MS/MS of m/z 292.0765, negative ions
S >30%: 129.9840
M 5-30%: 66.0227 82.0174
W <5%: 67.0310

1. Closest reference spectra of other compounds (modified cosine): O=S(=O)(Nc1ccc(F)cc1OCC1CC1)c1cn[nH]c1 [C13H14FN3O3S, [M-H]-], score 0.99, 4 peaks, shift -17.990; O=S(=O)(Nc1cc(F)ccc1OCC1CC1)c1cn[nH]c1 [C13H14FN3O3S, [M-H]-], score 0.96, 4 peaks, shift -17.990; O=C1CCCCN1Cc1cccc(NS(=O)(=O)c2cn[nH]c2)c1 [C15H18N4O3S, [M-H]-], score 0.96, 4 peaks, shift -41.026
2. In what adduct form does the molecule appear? [M-H]-
3. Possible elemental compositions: C13H15N3O3S (+1.2 ppm), C12H17ClFNO4 (+2.6 ppm), C10H13F6NO2 (-4.3 ppm), C9H14F2N5O2P (-5.3 ppm); 43 CHNOPSFCl formulas within 10 ppm
4. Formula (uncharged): C13H15N3O3S
5. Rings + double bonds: 8
6. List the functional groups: aniline nitrogen; sulfonamide; benzene ring; pyrazole
7. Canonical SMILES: O=S(=O)(Nc1ccccc1OCC1CC1)c1cn[nH]c1
8. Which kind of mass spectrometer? Bruker timsTOF Pro 2
9. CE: 40 eV
10. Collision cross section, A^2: 159.7
